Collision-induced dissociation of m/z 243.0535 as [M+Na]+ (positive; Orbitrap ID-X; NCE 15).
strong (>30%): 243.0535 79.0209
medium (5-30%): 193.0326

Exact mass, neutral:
220.0648
Give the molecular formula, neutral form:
C11H9FN2O2
